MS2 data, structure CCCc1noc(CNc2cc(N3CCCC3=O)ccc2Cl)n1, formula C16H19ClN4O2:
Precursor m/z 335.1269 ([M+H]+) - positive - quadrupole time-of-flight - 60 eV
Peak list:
strong (>30%): 140.027 [C7H7ClN+] 133.077 [C8H9N2+] 159.093 223.064 [C11H12ClN2O+]
medium (5-30%): 132.069 [C8H8N2+] 187.087 [C11H11N2O+] 145.077 [C9H9N2+] 167.038 [C8H8ClN2+] 104.050 [C7H6N+] 146.084 [C9H10N2+] 188.094 155.038 [C7H8ClN2+] 195.045 160.077 [C10H10NO+] 153.022 [C7H6ClN2+] 77.039 [C6H5+] 179.037 [C9H8ClN2+] 117.058 [C8H7N+]
